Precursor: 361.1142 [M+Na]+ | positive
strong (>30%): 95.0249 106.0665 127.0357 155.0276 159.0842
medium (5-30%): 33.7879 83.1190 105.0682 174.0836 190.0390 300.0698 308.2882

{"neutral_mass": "338.1242", "candidate_formulas": "C17H17F3N2O2 (+2.3 ppm), C23H15FN2 (+9.0 ppm), C8H21ClF2N6O4 (-9.2 ppm); 71 CHNOPSFCl formulas within 10 ppm", "formula": "C17H17F3N2O2", "fragments": "190.0390 C12H7NaO+; 174.0836 C12H11F+; 127.0357 C7H5F2+", "groups": "amide, benzene ring, trifluoromethyl", "smiles": "c1ccc(C2CCCC2NC(=O)c2cc(C)no2)c(C(F)(F)F)c1", "instrument": "Bruker timsTOF Pro 2", "collision_energy": "60 eV", "ccs": "183.1"}
